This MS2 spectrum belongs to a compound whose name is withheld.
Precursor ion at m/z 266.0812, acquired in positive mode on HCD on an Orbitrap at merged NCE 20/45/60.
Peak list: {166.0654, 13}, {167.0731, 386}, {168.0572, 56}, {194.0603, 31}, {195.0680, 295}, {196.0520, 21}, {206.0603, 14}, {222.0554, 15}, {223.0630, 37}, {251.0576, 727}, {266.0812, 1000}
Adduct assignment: [M+H]+. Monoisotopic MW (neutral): 265.0739. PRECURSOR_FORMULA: C16H12NO3+. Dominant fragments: 251.0576 C15H9NO3+, 223.0630 C14H9NO2+, 195.0680 C13H9NO+, 194.0603 C13H8NO+. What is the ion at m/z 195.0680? C13H9NO+. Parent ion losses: CH3 (a methyl radical) to 251.0576. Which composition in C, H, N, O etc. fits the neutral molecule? C16H11NO3. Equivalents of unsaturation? 12. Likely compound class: Alkaloids and derivatives > Aristolactams. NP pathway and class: Alkaloids / Tyrosine alkaloids / Aporphine alkaloids. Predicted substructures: lactam, phenol, methoxy, benzene ring. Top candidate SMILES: Oc1c(OC)cc2c3c(cc4ccccc4c13)NC2=O. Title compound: Piperolactam A. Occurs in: Piper longum, Houttuynia cordata, Piper sanctum and 18 more.
